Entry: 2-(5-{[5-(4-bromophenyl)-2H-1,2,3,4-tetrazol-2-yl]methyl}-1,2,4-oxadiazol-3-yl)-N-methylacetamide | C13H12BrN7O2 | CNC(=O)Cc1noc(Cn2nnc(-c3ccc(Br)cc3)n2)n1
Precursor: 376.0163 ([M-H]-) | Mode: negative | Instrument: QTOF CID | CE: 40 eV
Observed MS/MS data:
strong (>30%): 78.9192 194.9563
medium (5-30%): 222.9626
weak (<5%): 245.9665
